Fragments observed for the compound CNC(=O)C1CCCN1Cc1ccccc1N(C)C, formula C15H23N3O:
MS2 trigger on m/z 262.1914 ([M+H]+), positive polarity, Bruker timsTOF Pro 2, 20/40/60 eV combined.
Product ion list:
Mz = 91.0547; rel = 15
Mz = 118.0655; rel = 24
Mz = 134.0969; rel = 100
CCS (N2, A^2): 157.7
